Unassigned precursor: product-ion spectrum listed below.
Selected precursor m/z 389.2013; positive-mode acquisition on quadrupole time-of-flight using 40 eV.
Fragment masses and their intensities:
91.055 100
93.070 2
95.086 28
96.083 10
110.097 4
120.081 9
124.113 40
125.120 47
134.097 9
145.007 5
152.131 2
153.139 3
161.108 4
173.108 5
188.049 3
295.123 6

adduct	[M+H]+
formula	C20H28N4O2S
smiles	Cn1cc(S(=O)(=O)N2CCN(Cc3ccccc3)C3(CCCCC3)C2)cn1
